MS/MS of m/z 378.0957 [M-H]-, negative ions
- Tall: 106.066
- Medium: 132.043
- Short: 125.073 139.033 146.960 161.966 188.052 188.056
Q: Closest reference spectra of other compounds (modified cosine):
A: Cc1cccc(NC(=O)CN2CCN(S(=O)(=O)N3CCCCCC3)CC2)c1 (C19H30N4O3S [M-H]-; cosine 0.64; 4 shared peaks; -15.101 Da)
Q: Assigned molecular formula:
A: C17H21N3O3S2
Q: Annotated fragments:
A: 106.066 C7H8N-
Q: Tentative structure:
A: Cc1cnccc1CC(=O)NC1CCCN(S(=O)(=O)c2cccs2)C1
Q: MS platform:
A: Bruker timsTOF Pro 2
Q: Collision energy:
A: 40 eV
Q: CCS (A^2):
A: 186.0
